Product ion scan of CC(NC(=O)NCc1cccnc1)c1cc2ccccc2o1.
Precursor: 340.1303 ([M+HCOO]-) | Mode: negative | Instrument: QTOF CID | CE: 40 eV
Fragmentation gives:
over 30%: 160.0769 [C10H10NO-] | 5 to 30%: 119.0502 [C8H7O-] 188.0816 | up to 5%: 96.0334 117.0337 [C8H5O-]
CCS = 254.8
